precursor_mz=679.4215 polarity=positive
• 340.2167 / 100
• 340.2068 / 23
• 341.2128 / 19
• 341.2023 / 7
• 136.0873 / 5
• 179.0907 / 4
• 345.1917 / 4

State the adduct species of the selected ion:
[2M+H]+
From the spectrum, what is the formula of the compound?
C19H25N5O
Ion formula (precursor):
C38H51N10O2+
Identify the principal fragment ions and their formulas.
136.0873 C7H10N3+
SMILES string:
Cc1nc2n(n1)CC(NC(=O)NCC1(C)Cc3ccccc3C1)CC2
MS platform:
Bruker timsTOF Pro 2
Energy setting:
40 eV
CCS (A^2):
252.7
